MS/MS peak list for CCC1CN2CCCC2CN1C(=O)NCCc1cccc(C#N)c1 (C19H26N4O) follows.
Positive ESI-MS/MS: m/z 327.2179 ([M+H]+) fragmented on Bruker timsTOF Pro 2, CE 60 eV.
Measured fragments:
<pre>
138.1281  100 C9H16N+
155.1547  43 C9H19N2+
84.0813  34 C5H10N+
110.0968  17 C7H12N+
96.0812  15 C6H10N+
153.1390  12 C9H17N2+
108.0813  10 C7H10N+
</pre>
Collision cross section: 173.8
